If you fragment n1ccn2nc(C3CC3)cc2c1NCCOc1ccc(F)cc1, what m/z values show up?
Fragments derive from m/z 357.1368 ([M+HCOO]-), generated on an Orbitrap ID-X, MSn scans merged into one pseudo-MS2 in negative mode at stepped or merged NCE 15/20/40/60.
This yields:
moz = [41.0030, 44.9975, 49.0081, 63.0237, 91.0186, 111.0246, 311.1298]
height = [20, 28, 4, 5, 20, 100, 6]
ion = ["C2HO-", "", "", "C5H3-", "C6H3O-", "C6H4FO-", ""]
